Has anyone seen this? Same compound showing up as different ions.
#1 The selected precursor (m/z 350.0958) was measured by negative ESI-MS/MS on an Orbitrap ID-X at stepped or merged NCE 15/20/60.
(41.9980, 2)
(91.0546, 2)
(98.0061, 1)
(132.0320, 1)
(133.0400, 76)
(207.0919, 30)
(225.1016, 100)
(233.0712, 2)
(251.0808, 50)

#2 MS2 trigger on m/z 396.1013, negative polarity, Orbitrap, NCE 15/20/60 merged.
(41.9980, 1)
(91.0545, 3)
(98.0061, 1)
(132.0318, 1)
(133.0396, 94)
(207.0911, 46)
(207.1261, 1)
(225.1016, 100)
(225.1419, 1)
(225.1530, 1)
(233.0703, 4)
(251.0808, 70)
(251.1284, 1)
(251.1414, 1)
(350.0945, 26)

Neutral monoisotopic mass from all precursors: 351.1031 from 350.0958 as [M-H]-; 351.1031 from 396.1013 as [M+HCOO]-.
- Which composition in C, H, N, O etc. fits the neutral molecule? C19H17N3O2S
- Which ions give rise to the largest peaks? from the [M-H]- precursor, 251.0808 C15H11N2O2-, 225.1016 C14H13N2O-, 207.0919 C14H11N2-, 133.0400 C7H5N2O-
- Proposed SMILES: Cc1ccccc1C(=O)Nc1ccccc1NC(=O)Nc1cccs1
